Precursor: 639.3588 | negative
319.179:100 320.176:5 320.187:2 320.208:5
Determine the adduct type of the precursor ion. [2M-H]-. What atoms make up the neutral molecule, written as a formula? C16H24N4O3. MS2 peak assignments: 319.179 C16H23N4O3-. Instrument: Bruker timsTOF Pro 2. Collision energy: 20 eV. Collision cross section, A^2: 247.8.
